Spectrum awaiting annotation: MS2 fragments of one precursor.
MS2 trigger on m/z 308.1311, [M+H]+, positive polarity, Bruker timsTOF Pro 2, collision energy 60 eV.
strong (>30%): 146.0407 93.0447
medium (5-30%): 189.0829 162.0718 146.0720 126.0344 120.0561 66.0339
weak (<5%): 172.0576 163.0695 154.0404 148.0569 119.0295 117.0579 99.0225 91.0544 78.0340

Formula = C17H14FN5
Smiles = c1(NC(C)c2nnc3ccccn23)ccc2ccc(F)cc2n1
